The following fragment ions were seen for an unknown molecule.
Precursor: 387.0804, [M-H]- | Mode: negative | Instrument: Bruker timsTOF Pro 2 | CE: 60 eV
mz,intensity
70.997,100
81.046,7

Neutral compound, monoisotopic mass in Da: 388.0873
Molecular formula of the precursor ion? C17H16ClN6OS-
Chemical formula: C17H17ClN6OS
Double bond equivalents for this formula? 12
Functional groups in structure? amide; benzene ring; thiazole; aryl chloride
Deduced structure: Cc1nc(-c2ccc(Cl)cc2)sc1C(=O)NC(C)c1nnnn1C1CC1
